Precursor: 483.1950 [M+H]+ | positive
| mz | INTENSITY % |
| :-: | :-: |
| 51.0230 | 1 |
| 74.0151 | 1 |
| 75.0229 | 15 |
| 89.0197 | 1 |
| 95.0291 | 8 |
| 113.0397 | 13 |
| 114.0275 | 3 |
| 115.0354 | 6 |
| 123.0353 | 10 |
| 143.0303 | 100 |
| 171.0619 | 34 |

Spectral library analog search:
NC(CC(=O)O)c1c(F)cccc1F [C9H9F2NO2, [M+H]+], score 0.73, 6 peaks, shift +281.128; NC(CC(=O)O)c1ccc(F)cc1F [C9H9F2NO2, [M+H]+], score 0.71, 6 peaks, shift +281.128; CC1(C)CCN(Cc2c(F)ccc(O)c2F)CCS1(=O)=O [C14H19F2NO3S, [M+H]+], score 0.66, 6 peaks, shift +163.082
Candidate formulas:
C24H24F2N6O3 (-0.1 ppm), C13H29F3N8O6S (-1.2 ppm), C20H28F5N4O2P (+1.5 ppm); 153 CHNOPSFCl formulas within 5 ppm
What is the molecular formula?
C24H24F2N6O3
What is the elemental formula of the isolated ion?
C24H25F2N6O3+
Fragment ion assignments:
171.0619 C9H9F2O+; 143.0303 C7H5F2O+; 95.0291 C6H4F+
Q: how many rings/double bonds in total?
15
Putative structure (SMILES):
CCOc1cc(F)c(Cn2nc(-c3ncc(OC)c(Nc4ccncc4)n3)c(C)c2OC)c(F)c1
MS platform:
Orbitrap ID-X, MSn scans merged into one pseudo-MS2
Which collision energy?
merged NCE 20/30/40/60
